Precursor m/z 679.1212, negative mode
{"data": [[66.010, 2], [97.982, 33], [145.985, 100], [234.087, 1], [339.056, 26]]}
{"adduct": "[2M-H]-", "formula": "C11H15F3N4OS2", "fragments": "145.985 C3H4N3S2-, 97.982 C2N3S-", "groups": "urea, thioether, trifluoromethyl", "smiles": "FC(F)(F)C1CCCC(NC(=O)Nc2nc(SC)ns2)C1", "instrument": "Bruker timsTOF Pro 2", "collision_energy": "60 eV", "ccs": "250.0"}
